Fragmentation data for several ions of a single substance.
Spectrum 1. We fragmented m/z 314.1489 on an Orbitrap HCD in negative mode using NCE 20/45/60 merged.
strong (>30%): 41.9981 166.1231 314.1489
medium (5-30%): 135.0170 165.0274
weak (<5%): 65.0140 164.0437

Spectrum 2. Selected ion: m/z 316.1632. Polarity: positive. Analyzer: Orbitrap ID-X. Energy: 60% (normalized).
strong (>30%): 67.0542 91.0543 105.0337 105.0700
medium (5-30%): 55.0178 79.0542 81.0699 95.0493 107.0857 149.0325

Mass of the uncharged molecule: 315.1562 from 314.1489 as [M-H]-, 315.1559 from 316.1632 as [M+H]+.
FORMULA: C15H20F3N3O
FRAGMENTS: from the [M-H]- precursor, 166.1231 C10H16NO-, 135.0170 C4H2F3N2-, 65.0140 C3HN2-, 41.9981 CNO-
SMILES: O=C(NCc1ncc(C(F)(F)F)[nH]1)C1CC1C1CCCCC1
NAME: 2-cyclohexyl-N-{[4-(trifluoromethyl)-1H-imidazol-2-yl]methyl}cyclopropane-1-carboxamide
